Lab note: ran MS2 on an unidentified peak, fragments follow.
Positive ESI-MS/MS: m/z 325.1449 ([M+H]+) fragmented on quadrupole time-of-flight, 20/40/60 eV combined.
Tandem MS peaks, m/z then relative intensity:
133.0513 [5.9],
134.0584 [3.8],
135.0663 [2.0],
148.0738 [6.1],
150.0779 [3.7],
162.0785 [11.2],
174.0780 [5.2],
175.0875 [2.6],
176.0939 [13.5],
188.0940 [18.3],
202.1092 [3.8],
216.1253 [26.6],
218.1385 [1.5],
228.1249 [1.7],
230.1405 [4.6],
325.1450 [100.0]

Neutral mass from [M+H]+: 325.1449 - 1.0073 = 324.1376 Da.
Accurate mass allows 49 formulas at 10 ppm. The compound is C13H20N6O2S (+2.4 ppm, 7 rings plus double bonds).
Which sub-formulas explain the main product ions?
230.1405 C12H16N5+, loss of CH5NO2S
216.1253 C11H14N5+, loss of C2H7NO2S
202.1092 C10H12N5+, loss of C3H9NO2S
188.0940 C9H10N5+, loss of C4H11NO2S
176.0939 C8H10N5+, loss of C5H11NO2S
174.0780 C8H8N5+, loss of C5H13NO2S
162.0785 C7H8N5+, loss of C6H13NO2S
150.0779 C6H8N5+, loss of C7H13NO2S
133.0513 C6H5N4+, loss of C7H16N2O2S
Matched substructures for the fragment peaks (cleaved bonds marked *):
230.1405 *CC1CCCN(c2ncnc3c2cnn3C)C1
216.1253 *C1CCCN(c2ncnc3c2cnn3C)C1
150.0779 *N(*)c1ncnc2c1cnn2C
133.0513 *c1ncnc2c1cnn2C
The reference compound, n1cc2c(N3CCCC(CNS(C)(=O)=O)C3)ncnc2n1C, has the formula C13H20N6O2S.
